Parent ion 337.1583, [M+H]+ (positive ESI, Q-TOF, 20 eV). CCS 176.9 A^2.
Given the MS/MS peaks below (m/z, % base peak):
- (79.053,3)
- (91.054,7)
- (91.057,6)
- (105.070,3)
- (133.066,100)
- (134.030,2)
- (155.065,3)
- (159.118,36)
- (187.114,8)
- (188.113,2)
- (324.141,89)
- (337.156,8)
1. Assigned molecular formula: C17H24N2O3S
2. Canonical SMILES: c1(C)ccc(C(=O)NC2CCN(S(=O)(=O)C3CC3)CC2)cc1C
